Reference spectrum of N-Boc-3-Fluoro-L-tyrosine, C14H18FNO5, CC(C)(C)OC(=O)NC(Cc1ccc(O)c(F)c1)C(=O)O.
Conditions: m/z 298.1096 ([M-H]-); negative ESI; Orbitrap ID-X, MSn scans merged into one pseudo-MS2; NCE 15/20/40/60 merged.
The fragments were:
41.998,26.7
77.040,17.2
89.040,59.3
95.050,4.5
105.035,35.6
117.035,54.7
123.045,30.3
125.041,69.4
137.041,85.0
160.040,9.3
181.031,97.4
224.036,100.0
